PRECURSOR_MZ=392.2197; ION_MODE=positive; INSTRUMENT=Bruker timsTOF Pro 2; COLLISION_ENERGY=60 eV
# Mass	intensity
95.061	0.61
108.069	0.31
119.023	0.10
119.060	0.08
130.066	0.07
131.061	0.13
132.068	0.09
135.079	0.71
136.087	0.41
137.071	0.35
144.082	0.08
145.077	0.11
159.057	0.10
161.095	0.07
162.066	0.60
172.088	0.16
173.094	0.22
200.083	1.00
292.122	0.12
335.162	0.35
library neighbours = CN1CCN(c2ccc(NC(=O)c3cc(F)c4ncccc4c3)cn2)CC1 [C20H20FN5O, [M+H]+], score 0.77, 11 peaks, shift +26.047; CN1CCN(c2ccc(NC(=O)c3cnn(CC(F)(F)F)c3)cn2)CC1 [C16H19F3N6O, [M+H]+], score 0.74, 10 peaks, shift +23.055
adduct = [M+H]+
formula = C21H25N7O
fragments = 335.162 C18H19N6O+, 200.083 C11H10N3O+, 162.066 C8H8N3O+, 136.087 C7H10N3+, 95.061 C5H7N2+
groups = amide; tertiary amine; pyridine; piperazine; pyrazole
smiles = Cc1cc(C)n(-c2ccc(C(=O)Nc3ccc(N4CCN(C)CC4)nc3)cn2)n1
name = 6-(3,5-dimethyl-1H-pyrazol-1-yl)-N-[6-(4-methylpiperazin-1-yl)pyridin-3-yl]pyridine-3-carboxamide
